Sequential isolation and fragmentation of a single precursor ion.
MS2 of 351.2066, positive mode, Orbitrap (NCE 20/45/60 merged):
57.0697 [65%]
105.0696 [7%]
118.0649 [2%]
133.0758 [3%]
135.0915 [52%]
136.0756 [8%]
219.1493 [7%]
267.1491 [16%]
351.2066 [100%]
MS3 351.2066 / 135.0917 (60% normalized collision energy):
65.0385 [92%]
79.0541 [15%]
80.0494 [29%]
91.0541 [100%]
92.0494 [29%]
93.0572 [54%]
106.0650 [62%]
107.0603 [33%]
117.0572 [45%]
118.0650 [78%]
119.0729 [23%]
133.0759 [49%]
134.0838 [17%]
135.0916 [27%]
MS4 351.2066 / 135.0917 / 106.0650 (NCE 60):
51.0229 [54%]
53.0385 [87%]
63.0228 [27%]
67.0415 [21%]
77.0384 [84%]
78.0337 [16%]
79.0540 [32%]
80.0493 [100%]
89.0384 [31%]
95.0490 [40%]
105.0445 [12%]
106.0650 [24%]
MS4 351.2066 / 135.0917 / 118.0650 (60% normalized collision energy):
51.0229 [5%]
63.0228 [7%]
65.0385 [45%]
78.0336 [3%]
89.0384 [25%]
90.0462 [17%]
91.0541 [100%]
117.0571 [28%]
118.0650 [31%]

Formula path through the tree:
C22H27N2O2+, minus C14H16O2 gives C8H11N2+, minus CH3N gives C7H8N+
C22H27N2O2+, minus C14H16O2 gives C8H11N2+, minus H3N gives C8H8N+
1. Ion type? [M+H]+
2. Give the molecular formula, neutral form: C22H26N2O2
3. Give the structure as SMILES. c1cc(NC(=O)Cc2cccc(C)c2)cc2c1CCN2C(=O)C(C)(C)C
